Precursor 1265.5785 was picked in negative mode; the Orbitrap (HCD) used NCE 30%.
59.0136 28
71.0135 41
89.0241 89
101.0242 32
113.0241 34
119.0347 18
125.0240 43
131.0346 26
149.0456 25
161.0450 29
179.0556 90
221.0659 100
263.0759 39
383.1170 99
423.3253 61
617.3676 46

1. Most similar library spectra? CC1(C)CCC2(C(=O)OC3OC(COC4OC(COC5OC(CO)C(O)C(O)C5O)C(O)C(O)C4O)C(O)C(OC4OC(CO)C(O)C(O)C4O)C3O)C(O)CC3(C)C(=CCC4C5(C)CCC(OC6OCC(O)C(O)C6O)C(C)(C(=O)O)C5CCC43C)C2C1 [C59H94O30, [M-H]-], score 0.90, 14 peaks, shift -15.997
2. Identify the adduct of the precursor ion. [M-H]-
3. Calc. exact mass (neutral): 1266.5881
4. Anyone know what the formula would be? C59H94O29
5. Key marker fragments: 113.0241 = hexuronic-acid or hexose ring fragment, 59.0136 = acetate or sugar cross-ring ion
6. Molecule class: Prenol lipids / Terpene glycosides
7. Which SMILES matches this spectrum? CC1(C)CCC2(C(=O)OC3OC(COC4OC(CO)C(O)C(O)C4OC4OC(CO)C(O)C(O)C4O)C(O)C(OC4OC(CO)C(O)C(O)C4O)C3O)CCC3(C)C(=CCC4C5(C)CCC(OC6OCC(O)C(O)C6O)C(C)(C(=O)O)C5CCC43C)C2C1
8. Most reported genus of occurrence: Dianthus
